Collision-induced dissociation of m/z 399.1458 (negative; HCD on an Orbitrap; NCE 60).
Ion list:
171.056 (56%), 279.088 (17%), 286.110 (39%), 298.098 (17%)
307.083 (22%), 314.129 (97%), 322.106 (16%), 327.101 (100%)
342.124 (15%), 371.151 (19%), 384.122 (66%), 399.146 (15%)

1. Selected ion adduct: [M-H]-
2. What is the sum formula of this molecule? C23H20N4O3
3. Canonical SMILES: CN1C(=O)C(c2c(-c3ccccc3)[nH]c3c2c(=O)n(C)c(=O)n3C)c2ccccc21
